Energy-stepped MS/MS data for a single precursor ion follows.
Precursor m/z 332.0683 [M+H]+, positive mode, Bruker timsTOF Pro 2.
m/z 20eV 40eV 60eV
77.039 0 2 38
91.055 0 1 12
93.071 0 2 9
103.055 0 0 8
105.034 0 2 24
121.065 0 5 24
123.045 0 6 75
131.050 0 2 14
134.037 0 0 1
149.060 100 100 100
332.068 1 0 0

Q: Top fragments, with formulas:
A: 149.060 C9H9O2+, 123.045 C7H7O2+, 121.065 C8H9O+, 105.034 C7H5O+, 91.055 C7H7+
Q: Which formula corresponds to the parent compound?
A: C13H12F3N3O2S
Q: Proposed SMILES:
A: n1nc(NCc2ccc3c(c2)OCCO3)sc1CC(F)(F)F
